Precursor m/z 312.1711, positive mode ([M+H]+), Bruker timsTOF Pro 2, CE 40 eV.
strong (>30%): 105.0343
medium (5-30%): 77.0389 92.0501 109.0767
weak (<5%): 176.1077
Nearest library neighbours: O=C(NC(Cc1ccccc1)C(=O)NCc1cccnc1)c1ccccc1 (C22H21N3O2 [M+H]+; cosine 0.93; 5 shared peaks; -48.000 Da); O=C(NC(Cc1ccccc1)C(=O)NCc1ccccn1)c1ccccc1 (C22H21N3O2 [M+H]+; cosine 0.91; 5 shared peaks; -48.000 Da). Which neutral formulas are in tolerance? C18H21N3O2 (+1.4 ppm), C10H26ClN7S (-6.6 ppm), C14H27ClFNO3 (-8.1 ppm); 25 CHNOPSFCl formulas within 10 ppm. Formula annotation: C18H21N3O2. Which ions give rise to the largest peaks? 109.0767 C6H9N2+; 105.0343 C7H5O+; 92.0501 C6H6N+. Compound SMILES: CC(C)C(NC(=O)c1ccccc1)C(=O)NCc1ccccn1.
